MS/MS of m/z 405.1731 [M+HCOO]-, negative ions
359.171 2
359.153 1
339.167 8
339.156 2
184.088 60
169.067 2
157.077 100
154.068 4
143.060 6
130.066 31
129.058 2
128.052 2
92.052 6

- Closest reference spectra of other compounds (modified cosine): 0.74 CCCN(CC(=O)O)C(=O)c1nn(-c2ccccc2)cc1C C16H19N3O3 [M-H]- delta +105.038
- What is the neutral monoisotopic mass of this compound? 360.1762
- MolecularFormula: C19H22F2N4O
- Formula, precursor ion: C20H23F2N4O3-
- Formula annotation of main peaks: 184.088 C11H10N3-; 157.077 C10H9N2-
- Give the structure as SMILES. N1(C(=O)NC2CCC(C(F)F)CC2)Cc2cnn(-c3ccccc3)c2C1
- Assigned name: N-[4-(difluoromethyl)cyclohexyl]-1-phenyl-1H,4H,5H,6H-pyrrolo[3,4-c]pyrazole-5-carboxamide
- Which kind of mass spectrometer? Bruker timsTOF Pro 2
- Which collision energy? 40 eV
- Collision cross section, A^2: 198.3
